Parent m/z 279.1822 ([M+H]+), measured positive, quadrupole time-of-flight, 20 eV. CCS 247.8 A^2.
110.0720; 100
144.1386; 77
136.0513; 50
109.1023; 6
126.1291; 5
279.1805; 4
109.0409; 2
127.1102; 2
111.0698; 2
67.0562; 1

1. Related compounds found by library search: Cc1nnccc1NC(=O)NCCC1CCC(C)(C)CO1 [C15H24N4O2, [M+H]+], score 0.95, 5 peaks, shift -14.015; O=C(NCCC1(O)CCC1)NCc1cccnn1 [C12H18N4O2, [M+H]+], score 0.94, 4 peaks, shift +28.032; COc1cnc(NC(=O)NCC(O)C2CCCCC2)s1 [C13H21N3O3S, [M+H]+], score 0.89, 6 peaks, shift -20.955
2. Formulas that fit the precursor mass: C11H23FN4O3 (-1.8 ppm), C14H22N4O2 (+2.3 ppm), C14H30OS2 (+4.0 ppm), C13H27ClN2O2 (-4.3 ppm), C9H23ClN8 (+5.4 ppm); 8 CHNOPSFCl formulas within 10 ppm
3. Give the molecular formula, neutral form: C14H22N4O2
4. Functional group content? alcohol; urea
5. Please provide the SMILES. Cc1nnccc1NC(=O)NCCC1CCCCC1O
